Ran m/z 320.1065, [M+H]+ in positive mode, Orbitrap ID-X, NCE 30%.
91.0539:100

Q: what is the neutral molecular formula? C15H17N3O3S
How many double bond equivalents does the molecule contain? 9
Compound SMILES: O=C(CN1C(=O)NC2(CCSC2)C1=O)NCc1ccccc1
